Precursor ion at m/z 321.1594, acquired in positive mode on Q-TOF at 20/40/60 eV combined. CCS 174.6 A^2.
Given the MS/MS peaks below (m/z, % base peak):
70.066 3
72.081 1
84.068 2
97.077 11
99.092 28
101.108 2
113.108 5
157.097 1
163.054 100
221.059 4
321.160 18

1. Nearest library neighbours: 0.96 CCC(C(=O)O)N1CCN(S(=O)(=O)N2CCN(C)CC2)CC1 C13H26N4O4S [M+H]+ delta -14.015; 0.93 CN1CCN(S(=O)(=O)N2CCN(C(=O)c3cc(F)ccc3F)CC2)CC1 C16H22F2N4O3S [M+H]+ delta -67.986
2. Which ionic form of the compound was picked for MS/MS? [M+H]+
3. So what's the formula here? C12H24N4O4S
4. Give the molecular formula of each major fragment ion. 163.054 C5H11N2O2S+; 99.092 C5H11N2+; 97.077 C5H9N2+
5. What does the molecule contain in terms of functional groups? carboxylic acid; tertiary amine; sulfonamide; piperazine
6. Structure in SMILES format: CC(C(=O)O)N1CCN(S(=O)(=O)N2CCN(C)CC2)CC1
